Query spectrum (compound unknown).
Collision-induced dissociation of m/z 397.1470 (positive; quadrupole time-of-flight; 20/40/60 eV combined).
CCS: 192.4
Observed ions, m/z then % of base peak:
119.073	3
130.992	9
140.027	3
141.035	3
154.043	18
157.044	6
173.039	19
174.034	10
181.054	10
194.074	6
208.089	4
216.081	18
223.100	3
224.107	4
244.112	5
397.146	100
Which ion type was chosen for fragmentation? [M+H]+. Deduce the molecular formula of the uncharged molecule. C18H25ClN4O2S. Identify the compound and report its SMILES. CC(C)n1cnc(S(=O)(=O)N2CCN(c3ccc(Cl)cc3)CC2(C)C)c1. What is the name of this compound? 4-(4-chlorophenyl)-2,2-dimethyl-1-{[1-(propan-2-yl)-1H-imidazol-4-yl]sulfonyl}piperazine.
